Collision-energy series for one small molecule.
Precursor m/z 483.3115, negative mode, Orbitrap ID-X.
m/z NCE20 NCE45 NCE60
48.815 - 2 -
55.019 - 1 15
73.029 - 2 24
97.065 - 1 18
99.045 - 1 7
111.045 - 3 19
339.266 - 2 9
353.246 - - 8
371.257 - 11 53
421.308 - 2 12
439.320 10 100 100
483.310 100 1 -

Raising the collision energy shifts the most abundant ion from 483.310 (C30H43O5-) to 439.320 (C29H43O3-).
ADDUCT	[M-H]-
FORMULA	C30H44O5
SMILES	CC(=CCCC(C(=O)O)C1CCC2(C)C3=C(CCC12C)C1(C)CCC(=O)C(C)(C)C1CC3)C(=O)O
NAME	(24E)-3-Oxolanosta-8,24-diene-21,26-dioic acid
